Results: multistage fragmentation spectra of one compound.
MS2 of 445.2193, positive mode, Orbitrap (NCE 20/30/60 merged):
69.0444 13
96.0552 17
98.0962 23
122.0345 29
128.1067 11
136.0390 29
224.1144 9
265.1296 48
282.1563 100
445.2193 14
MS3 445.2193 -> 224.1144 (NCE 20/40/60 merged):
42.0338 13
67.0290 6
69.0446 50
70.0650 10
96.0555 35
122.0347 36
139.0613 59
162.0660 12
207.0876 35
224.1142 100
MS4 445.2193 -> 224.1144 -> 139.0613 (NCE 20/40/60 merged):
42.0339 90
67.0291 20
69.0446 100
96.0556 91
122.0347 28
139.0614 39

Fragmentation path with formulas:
C21H29N6O5+ -(C12H15NO3)-> C9H14N5O2+ -(C4H7NO)-> C5H7N4O+
{"adduct": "[M+H]+", "formula": "C21H28N6O5", "smiles": "CCC(NC(=O)Nc1cnn(CC(=O)N2CC(C)OC(C)C2)c1)c1cccc([N+](=O)[O-])c1"}
